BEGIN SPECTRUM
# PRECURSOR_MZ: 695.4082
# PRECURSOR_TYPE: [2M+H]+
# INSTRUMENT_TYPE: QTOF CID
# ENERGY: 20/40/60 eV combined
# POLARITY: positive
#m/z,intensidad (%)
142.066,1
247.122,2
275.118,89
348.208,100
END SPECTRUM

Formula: C22H25N3O
Fragments: 348.208 C22H26N3O+; 275.118 C18H15N2O+
Smiles: Cc1ccc(NCc2cnc3ccccc3c2)cc1C(=O)N(C)C(C)C
